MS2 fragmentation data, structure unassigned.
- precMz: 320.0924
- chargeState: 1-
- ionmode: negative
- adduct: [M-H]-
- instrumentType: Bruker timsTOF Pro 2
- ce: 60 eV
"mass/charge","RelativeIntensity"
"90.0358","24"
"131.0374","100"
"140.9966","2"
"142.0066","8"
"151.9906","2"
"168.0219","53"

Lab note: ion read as [M-H]-, so M = 320.0924 + 1.0073 = 321.0997 Da.
Mass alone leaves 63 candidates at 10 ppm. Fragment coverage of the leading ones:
C14H16ClN5O2 +1.3 ppm, 100%
C13H16N5O3P +1.9 ppm, 100%
C12H12FN7O3 +3.5 ppm, 100%
C9H17Cl2N9 +4.0 ppm, 100%
Explained-intensity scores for C14H16ClN5O2 and C9H17Cl2N9 are indistinguishable; the molecular formula is C14H16ClN5O2 (+1.3 ppm, RDBE 9).
The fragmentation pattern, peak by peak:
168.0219 C8H7ClNO-, loss of C6H8N4O
142.0066 C6H5ClNO-, loss of C8H10N4O
90.0358 C6H4N-, loss of C8H11ClN4O2
Fragments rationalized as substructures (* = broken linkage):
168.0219 *N1CCOc2c(Cl)cccc21
So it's CC(C)c1nnnn1CC(=O)N1CCOc2c(Cl)cccc21, which fits C14H16ClN5O2.
